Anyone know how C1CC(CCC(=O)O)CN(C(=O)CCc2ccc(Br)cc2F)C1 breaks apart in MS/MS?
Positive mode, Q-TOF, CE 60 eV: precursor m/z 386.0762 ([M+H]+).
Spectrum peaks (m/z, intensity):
96.081	100
112.112	3
122.053	18
140.108	41
186.956	15
200.971	5
